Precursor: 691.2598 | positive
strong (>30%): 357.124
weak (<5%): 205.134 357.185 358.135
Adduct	[2M+Na]+
Formula	C17H22N2O3S
Smiles	COc1cc2nc(C)sc2cc1NC(=O)CCC1CCCOC1
Instrument	Bruker timsTOF Pro 2
Collision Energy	60 eV
Ccs	244.7
